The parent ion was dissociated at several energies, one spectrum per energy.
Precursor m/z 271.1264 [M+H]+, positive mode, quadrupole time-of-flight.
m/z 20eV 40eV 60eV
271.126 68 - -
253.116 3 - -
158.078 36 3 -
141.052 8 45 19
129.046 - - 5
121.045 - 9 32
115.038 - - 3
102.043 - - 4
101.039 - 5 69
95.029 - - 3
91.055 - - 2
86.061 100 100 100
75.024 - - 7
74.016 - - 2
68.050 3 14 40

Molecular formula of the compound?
C13H16F2N2O2
SMILES:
c1ccc(F)c(CCNC(=O)C2CC(O)CN2)c1F
